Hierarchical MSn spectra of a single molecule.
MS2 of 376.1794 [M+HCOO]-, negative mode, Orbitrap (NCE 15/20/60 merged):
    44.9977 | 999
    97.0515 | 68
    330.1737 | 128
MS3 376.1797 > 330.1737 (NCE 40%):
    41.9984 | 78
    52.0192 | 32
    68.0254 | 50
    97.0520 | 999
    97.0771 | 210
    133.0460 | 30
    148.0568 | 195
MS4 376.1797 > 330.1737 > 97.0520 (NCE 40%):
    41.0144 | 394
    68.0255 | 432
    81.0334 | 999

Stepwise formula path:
C18H23FN5O3- -(CH2O2)-> C17H21FN5O- -(C14H16FNO)-> C3H5N4-
1. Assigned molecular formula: C17H22FN5O
2. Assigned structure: CC(C)(C)n1ncnc1CNC(=O)NC1CCc2cc(F)ccc21
